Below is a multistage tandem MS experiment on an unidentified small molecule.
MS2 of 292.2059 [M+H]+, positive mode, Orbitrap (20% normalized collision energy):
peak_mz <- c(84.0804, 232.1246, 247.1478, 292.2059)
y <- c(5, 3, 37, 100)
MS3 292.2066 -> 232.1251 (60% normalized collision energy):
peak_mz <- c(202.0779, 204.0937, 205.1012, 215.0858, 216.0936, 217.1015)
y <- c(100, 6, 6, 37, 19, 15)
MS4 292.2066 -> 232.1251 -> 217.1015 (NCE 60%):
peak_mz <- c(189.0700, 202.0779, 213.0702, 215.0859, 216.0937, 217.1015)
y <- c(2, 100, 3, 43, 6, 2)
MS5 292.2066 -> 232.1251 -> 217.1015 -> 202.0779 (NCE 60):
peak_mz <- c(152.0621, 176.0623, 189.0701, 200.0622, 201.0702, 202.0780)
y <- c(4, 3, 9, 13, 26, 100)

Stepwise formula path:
C21H26N+ -(C3H10N)-> C18H16+ -(CH3)-> C17H13+ -(CH3)-> C16H10+
1. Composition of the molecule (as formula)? C21H25N
2. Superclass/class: Benzenoids / Anthracenes
3. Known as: Melitracen
4. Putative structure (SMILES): CN(C)CCC=C1c2ccccc2C(C)(C)c2ccccc21
